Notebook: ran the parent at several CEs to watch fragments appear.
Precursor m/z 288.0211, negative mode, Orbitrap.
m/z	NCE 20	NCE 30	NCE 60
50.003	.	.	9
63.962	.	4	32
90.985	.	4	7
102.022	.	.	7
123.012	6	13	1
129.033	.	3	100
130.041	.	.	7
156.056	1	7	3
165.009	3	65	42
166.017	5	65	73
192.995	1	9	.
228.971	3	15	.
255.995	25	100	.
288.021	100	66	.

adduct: [M-H]-
fragments: 255.995 C9H7ClN3O2S-, 166.017 C7H5ClN3-, 123.012 C3H7O3S-, 63.962 O2S-
formula: C10H12ClN3O3S
smiles: COCCS(=O)(=O)Nc1ccc2[nH]ncc2c1Cl
name: N-(4-chloro-1H-indazol-5-yl)-2-methoxyethane-1-sulfonamide
